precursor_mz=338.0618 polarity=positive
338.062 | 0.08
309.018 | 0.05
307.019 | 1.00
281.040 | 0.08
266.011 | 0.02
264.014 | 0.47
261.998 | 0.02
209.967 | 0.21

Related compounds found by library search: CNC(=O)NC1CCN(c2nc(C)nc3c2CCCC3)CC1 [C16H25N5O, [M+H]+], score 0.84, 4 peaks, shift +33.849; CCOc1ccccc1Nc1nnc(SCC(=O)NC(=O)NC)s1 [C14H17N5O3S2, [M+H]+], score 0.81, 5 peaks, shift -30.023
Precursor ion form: [M+H]+
Which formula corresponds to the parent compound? C13H16BrN5O
Write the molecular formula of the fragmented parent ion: C13H17BrN5O+
In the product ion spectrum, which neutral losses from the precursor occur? CH5N (methylamine) to 307.019
Does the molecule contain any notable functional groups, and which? nitrile, urea, pyridine, piperidine, aryl bromide
Structural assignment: CNC(=O)NC1CCN(c2ncc(Br)cc2C#N)CC1
MS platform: Bruker timsTOF Pro 2
Energy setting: 20 eV
CCS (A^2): 166.2
